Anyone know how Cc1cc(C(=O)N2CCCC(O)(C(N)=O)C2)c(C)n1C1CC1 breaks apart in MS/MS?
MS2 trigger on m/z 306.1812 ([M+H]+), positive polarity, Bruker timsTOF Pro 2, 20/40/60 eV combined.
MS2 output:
Tall (above 30% of base peak):
162.0920 [C10H12NO+]
Medium (5-30%):
120.0448 [C7H6NO+] / 121.0523 [C7H7NO+]
Short (below 5%):
77.0388 [C6H5+] / 91.0544 [C7H7+] / 134.0971 [C9H12N+]
Collision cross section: 171.3
